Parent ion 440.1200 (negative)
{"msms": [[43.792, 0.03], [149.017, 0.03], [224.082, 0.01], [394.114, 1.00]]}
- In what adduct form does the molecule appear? [M+HCOO]-
- Formula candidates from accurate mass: C20H18FN5OS (+0.5 ppm), C22H22ClN3S (-1.3 ppm), C16H21ClF3N3O3 (-1.4 ppm), C24H23Cl2N (+2.6 ppm); 71 CHNOPSFCl formulas within 5 ppm
- Formula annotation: C20H18FN5OS
- Label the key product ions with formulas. 394.114 C20H17FN5OS-, 149.017 C7H5N2S-
- Which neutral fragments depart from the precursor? CH2O2 (formic acid from the adduct) to 394.114
- Structure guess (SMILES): Cn1nc(-c2ccc(F)cc2)cc1C(=O)NCCn1ccc(-c2ccsc2)n1
- Instrument: Orbitrap ID-X
- Collision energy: NCE 15
